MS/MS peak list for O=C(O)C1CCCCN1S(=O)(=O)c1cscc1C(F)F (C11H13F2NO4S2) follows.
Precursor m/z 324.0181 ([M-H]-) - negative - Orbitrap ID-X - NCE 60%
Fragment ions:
30-100%:
92.9797,112.9859,132.9920
5-30%:
49.0078 [C4H-],108.9746
0-5%:
196.9536
